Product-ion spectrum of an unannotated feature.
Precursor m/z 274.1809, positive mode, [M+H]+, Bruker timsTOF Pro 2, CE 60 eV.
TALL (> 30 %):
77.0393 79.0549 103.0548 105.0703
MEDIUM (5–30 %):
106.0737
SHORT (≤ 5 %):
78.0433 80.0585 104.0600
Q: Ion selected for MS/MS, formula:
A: C17H24NO2+
Q: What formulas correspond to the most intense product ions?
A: 105.0703 C8H9+, 79.0549 C6H7+, 77.0393 C6H5+
Q: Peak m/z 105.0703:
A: C8H9+
Q: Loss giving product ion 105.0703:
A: C9H15NO2
Q: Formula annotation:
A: C17H23NO2
Q: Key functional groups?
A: carboxylic acid, tertiary amine, benzene ring, pyrrolidine
Q: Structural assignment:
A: Cc1cccc(CN2C(C(=O)O)CC3CCCCC32)c1
